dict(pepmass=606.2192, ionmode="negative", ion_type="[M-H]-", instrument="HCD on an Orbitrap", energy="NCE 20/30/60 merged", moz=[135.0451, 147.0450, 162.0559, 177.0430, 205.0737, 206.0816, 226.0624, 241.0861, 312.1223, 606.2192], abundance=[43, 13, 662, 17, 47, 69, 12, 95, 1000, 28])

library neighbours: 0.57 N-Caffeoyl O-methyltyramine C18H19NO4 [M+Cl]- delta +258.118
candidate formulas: C29H37NO13 (0.0 ppm), C24H47Cl2N3O6S2 (-3.1 ppm), C31H29N9O5 (-4.4 ppm); 317 CHNOPSFCl formulas within 5 ppm
formula: C29H37NO13
precursor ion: C29H36NO13-
fragments: 241.0861 C15H13O3-; 206.0816 C11H12NO3-; 162.0559 C9H8NO2-; 135.0451 C8H7O2-
smiles: CC(=O)N1CCc2ccc(O)c(OC3OC(COC4OCC(O)(CO)C4O)C(O)C(O)C3O)c2C1Cc1ccc(O)cc1
